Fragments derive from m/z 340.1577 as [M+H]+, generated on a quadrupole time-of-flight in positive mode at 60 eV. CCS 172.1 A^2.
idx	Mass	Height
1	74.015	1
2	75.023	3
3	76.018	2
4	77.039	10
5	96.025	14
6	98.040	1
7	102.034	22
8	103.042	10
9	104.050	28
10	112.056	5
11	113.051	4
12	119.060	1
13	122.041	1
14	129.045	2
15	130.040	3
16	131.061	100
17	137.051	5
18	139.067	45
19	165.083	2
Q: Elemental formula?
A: C18H18FN5O
Q: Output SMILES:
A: c1cc(NCC(=O)N2CCN(c3ccc(F)cn3)CC2)ccc1C#N
